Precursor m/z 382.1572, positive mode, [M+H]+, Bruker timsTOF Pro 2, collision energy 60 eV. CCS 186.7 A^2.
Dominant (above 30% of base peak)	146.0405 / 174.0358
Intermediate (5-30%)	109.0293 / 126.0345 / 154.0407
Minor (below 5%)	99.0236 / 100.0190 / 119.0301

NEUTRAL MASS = 381.1489
PRECURSOR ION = C21H21FN3O3+
FORMULA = C21H20FN3O3
SMILES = Cc1occc1C(=O)NC1CCN(C(=O)c2cc(F)cc3cccnc23)CC1
